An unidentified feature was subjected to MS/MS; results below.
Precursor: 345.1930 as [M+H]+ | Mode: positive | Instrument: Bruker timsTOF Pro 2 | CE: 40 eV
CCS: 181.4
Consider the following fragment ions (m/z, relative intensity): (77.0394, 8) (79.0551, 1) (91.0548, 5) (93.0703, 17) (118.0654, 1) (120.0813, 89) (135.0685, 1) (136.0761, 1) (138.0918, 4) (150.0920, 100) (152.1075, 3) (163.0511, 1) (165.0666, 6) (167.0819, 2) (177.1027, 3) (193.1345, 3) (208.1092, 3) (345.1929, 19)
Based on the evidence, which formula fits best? C18H24N4O3
Deduced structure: n1cc(C)c(OC)c(C)c1CN1CC2COCC2(c2nnc(C)o2)C1
